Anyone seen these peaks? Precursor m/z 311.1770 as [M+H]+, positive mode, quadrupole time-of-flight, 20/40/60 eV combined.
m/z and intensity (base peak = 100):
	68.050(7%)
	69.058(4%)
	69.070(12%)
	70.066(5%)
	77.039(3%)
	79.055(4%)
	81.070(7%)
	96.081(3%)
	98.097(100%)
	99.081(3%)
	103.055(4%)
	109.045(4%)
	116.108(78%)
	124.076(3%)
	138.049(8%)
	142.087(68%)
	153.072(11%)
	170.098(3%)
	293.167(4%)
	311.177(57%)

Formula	C16H23FN2O3
Smiles	COc1cc(CCNC(=O)N2CCC(C(C)O)C2)ccc1F
